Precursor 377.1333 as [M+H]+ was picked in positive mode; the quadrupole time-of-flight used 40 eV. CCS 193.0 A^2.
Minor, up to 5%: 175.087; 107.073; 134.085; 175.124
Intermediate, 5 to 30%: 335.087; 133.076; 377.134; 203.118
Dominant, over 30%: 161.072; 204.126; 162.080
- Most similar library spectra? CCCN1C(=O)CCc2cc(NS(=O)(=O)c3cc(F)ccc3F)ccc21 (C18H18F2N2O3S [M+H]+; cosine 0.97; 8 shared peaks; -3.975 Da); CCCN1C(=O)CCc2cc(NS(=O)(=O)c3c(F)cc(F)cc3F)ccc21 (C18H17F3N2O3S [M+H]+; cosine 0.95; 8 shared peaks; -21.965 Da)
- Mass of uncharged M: 376.1257
- Formula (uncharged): C19H21FN2O3S
- Peak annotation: 335.087 C16H16FN2O3S+, 203.118 C12H15N2O+, 133.076 C8H9N2+
- In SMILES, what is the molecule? CCCN1C(=O)CCc2cc(NS(=O)(=O)c3c(C)cccc3F)ccc21
